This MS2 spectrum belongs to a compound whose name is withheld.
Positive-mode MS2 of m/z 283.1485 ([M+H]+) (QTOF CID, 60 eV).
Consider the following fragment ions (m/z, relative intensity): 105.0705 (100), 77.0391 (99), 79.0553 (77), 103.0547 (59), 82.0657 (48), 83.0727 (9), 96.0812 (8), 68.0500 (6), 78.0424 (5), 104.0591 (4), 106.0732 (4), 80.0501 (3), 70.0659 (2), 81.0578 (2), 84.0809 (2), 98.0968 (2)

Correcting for [M+H]+, the parent compound comes out at 283.1485 - 1.0073 = 282.1412 Da.
Of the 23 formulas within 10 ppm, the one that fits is C14H22N2O2S (+3.6 ppm, RDBE 5).
Annotated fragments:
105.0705 C8H9+, loss of C6H14N2O2S
103.0547 C8H7+, loss of C6H16N2O2S
82.0657 C5H8N+, loss of C9H15NO2S
79.0553 C6H7+, loss of C8H16N2O2S
77.0391 C6H5+, loss of C8H18N2O2S; phenyl
Bond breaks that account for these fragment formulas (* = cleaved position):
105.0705 *c1cc(C)ccc1C
103.0547 *c1cc(C)ccc1C
82.0657 *CC1CCN(*)C1
The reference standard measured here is {[1-(2,5-dimethylbenzenesulfonyl)pyrrolidin-3-yl]methyl}(methyl)amine, C14H22N2O2S, O=S(=O)(c1cc(C)ccc1C)N1CCC(CNC)C1.
